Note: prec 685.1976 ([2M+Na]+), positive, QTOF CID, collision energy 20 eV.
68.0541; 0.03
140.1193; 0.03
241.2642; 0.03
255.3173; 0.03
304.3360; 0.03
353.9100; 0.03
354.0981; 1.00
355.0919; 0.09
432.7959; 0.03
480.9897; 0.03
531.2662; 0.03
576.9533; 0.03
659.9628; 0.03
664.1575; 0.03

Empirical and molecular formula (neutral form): C15H16F3NO4. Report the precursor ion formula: C30H32F6N2NaO8+. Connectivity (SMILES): c1ccc(OC(F)(F)F)c(CCC(=O)N2CCCC2C(=O)O)c1.
